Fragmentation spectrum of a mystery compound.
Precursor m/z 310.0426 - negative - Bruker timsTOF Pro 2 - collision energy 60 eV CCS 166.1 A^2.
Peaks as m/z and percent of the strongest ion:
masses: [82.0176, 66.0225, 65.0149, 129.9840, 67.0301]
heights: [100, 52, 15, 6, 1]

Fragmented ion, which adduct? [M-H]-. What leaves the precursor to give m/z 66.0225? C10H11ClNO2S. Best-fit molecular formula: C13H14ClN3O2S. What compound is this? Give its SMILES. O=S(=O)(c1c[nH]cn1)N1CCCCc2cc(Cl)ccc21. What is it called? 7-chloro-1-(1H-imidazole-4-sulfonyl)-2,3,4,5-tetrahydro-1H-1-benzazepine.
